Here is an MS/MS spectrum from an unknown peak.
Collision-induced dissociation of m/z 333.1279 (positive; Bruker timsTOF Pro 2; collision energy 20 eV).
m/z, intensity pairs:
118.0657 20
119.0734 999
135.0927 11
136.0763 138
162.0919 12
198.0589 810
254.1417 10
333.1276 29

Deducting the [M+H]+ adduct from the precursor gives 333.1279 - 1.0073 = 332.1206 Da.
Within 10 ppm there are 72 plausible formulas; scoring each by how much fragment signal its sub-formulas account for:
C17H20N2O3S +3.5 ppm, 100%
C15H17FN6S -4.0 ppm, 100%
C13H20N2O8 -4.0 ppm, 100%
Fragment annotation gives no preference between C17H20N2O3S and C13H20N2O8; C17H20N2O3S is the formula (+3.5 ppm, RDBE 9).
Fragment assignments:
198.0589 C9H12NO2S+, loss of C8H9NO
136.0763 C8H10NO+, loss of C9H11NO2S
119.0734 C8H9N+, loss of C9H12NO3S
Our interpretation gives N-[1-(2-methanesulfonamidophenyl)ethyl]-3-methylbenzamide (C17H20N2O3S): Cc1cccc(C(=O)NC(C)c2ccccc2NS(C)(=O)=O)c1
Stereo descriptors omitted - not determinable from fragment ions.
